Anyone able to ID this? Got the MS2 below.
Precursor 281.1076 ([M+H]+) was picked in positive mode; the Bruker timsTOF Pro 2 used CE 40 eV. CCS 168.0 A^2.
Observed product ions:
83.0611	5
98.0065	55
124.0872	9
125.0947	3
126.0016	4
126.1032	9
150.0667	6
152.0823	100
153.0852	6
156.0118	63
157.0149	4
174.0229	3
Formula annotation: C12H16N4O2S. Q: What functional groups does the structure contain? amide, methoxy, pyrazole, thiazole. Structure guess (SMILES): COCc1nc(C(=O)Nc2c(C)c(C)nn2C)cs1.
